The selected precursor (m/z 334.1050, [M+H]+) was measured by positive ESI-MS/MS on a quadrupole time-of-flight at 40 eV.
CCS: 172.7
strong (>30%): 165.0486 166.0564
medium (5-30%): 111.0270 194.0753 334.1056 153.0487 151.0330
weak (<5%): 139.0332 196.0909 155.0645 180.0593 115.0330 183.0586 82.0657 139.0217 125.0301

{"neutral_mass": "333.0970", "precursor_ion": "C16H20N3OS2+", "formula": "C16H19N3OS2", "rdbe": "9", "groups": "amide; thiophene; imidazole; thiazole", "smiles": "Cc1cn2c(CN(C)C(=O)C(C)c3cccs3)c(C)nc2s1"}
